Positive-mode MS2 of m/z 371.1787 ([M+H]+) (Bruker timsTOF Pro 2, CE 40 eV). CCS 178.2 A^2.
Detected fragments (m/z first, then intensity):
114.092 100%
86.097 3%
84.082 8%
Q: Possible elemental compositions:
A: C15H25F3N2O5 (-0.4 ppm), C18H24F2N2O4 (+2.7 ppm), C15H31ClN2O4S (+5.7 ppm), C21H23FN2O3 (+5.8 ppm); 74 CHNOPSFCl formulas within 10 ppm
Q: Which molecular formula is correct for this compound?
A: C18H24F2N2O4
Q: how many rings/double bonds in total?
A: 7
Q: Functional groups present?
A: amide; tertiary amine; benzene ring; morpholine
Q: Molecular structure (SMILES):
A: CCN1CCOCC1C(=O)N1CCOC(c2cccc(OC(F)F)c2)C1
